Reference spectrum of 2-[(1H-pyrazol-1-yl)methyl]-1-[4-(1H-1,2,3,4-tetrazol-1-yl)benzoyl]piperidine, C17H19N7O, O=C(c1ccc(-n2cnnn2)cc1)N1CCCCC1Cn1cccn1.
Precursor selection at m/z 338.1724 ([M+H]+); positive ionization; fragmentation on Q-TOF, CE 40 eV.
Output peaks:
{"peakList": {"90.0341": 9, "98.0967": 17, "117.0453": 15, "131.0609": 7, "145.0399": 100, "166.1348": 4, "242.1295": 48}}
Collision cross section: 186.0
